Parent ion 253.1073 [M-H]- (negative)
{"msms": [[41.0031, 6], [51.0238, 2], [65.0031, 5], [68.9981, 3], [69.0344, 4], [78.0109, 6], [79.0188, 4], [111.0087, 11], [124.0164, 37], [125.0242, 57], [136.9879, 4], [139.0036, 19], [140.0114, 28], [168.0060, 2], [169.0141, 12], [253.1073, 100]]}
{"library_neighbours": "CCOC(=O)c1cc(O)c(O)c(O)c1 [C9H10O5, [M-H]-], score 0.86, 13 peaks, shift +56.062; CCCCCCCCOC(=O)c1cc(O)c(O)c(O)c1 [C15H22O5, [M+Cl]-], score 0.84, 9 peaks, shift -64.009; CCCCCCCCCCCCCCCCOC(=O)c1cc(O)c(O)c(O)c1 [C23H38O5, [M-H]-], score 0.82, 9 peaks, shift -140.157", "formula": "C13H18O5", "fragments": "140.0114 C6H4O4-, 125.0242 C6H5O3-, 124.0164 C6H4O3-", "class": "Benzenoids > Benzene and substituted derivatives > Benzoic acids and derivatives", "smiles": "O=C(OCCCCCC)c1cc(O)c(O)c(O)c1", "name": "Hexyl gallate", "instrument": "Orbitrap ID-X, MSn scans merged into one pseudo-MS2", "collision_energy": "stepped or merged NCE 20/40/45/60"}
